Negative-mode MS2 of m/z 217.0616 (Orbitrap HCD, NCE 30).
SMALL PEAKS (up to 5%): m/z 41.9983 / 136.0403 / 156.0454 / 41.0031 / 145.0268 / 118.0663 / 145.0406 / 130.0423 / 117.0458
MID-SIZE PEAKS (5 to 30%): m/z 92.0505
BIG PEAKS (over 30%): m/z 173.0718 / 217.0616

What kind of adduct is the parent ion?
[M-H]-
Exact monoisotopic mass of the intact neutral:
218.0691
Possible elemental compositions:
C9H12F2N2S (-0.2 ppm), C11H10N2O3 (-1.2 ppm), C7H14F3O2P (+2.4 ppm); 6 CHNOPSFCl formulas within 5 ppm
Proposed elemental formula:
C11H10N2O3
Note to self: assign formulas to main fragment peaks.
173.0718 C10H9N2O-, 92.0505 C6H6N-, 41.9983 CNO-
Diagnostic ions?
41.9983 = cyanate
Total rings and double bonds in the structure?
8
Putative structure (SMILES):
CC1=NN(c2ccc(C(=O)O)cc2)C(=O)C1
